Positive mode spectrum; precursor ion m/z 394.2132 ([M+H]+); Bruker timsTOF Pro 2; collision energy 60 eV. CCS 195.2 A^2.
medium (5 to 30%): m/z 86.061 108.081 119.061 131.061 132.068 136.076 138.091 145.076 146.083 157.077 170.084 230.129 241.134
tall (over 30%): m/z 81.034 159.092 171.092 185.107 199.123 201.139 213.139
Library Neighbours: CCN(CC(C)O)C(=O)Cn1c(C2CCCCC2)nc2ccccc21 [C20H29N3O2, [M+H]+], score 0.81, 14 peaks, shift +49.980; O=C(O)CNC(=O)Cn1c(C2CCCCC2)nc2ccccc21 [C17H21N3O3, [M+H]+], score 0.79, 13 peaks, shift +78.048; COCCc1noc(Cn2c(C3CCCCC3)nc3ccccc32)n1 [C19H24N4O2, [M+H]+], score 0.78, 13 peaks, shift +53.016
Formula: C23H27N3O3
Smiles: O=C(Cn1c(C2CCCCC2)nc2ccccc21)N1CCOCC1c1ccco1
